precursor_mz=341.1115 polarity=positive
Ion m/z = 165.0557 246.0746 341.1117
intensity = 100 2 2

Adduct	[M+H]+
Formula	C16H15F3N2O3
Name	2,5-dimethoxy-N-(pyridin-2-yl)-N-(2,2,2-trifluoroethyl)benzamide
Smiles	COc1ccc(OC)c(C(=O)N(CC(F)(F)F)c2ccccn2)c1
Instrument	Bruker timsTOF Pro 2
Collision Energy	20 eV
Ccs	170.0
